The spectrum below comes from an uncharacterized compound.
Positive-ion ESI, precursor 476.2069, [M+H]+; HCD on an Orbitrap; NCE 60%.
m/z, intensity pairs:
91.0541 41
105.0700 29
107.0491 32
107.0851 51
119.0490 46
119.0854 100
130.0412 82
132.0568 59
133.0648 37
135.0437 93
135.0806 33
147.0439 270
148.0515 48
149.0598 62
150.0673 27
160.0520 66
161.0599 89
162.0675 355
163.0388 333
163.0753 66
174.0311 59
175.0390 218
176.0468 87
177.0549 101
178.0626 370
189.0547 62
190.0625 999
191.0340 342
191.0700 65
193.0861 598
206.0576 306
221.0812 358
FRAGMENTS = 193.0861 C11H13O3+; 190.0625 C11H10O3+; 178.0626 C10H10O3+
FORMULA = C28H29NO6
GROUPS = amide; methoxy; benzene ring
NAME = STAT3-IN-1
SMILES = COc1cc(C=Cc2ccc(NC(=O)C=Cc3cc(OC)c(OC)c(OC)c3)cc2)cc(OC)c1
